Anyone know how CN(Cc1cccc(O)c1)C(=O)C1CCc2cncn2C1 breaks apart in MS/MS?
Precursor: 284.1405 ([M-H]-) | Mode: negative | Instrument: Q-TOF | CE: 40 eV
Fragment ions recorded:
minor (≤ 5 %): m/z 132.033; 135.056; 147.055; 150.069; 202.087; 284.141
intermediate (5–30 %): m/z 80.038; 93.046; 107.050
dominant (> 30 %): m/z 121.077; 178.099
Ion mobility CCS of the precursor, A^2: 171.9
